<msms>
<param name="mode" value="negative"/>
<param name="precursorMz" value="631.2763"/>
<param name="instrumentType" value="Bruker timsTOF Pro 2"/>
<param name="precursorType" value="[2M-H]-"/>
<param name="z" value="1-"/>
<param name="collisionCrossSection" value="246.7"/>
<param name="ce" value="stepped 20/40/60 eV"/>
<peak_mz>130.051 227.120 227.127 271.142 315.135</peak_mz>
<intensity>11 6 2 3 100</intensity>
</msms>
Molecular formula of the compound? C17H20N2O4. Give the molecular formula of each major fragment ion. 315.135 C17H19N2O4-, 227.120 C14H15N2O-, 130.051 C5H8NO3-. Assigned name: 4-[4-(1H-indol-3-yl)butanoyl]morpholine-2-carboxylic acid. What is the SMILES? O=C(O)C1CN(C(=O)CCCc2c[nH]c3ccccc23)CCO1.
